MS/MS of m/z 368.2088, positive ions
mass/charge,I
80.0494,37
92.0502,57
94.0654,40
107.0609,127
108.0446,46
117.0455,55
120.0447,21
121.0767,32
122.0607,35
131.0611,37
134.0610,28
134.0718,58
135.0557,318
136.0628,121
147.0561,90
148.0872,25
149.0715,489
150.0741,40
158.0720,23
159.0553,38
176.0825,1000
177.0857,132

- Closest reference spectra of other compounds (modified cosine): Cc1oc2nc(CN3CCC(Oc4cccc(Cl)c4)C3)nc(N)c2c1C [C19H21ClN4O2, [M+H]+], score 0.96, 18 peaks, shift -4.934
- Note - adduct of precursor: [M+H]+
- what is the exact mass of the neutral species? 367.2008
- Formulas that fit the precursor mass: C20H25N5O2 (+1.9 ppm), C13H30FN7S2 (+7.4 ppm), C15H23F2N9 (-8.0 ppm); 35 CHNOPSFCl formulas within 10 ppm
- What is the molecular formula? C20H25N5O2
- Sum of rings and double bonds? 11
- Top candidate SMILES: Cc1cccnc1OC1CCN(Cc2nc(N)c3c(C)c(C)oc3n2)CC1
- MS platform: Bruker timsTOF Pro 2
- CE: 60 eV
- CCS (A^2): 197.3
